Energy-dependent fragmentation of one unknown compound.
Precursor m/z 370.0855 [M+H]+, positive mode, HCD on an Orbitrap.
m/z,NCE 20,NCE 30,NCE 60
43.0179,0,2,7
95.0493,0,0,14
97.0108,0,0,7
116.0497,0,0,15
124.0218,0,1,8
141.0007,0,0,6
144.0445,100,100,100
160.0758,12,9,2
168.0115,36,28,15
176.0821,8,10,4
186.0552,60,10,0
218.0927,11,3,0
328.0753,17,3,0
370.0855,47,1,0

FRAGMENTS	328.0753 C16H14N3O3S+, 186.0552 C11H8NO2+, 168.0115 C7H6NO2S+, 160.0758 C10H10NO+, 144.0445 C9H6NO+, 116.0497 C8H6N+
FORMULA	C18H15N3O4S
SMILES	CC(=NNC(=O)c1c(-c2ccccc2)noc1C)c1ccc(C(=O)O)s1
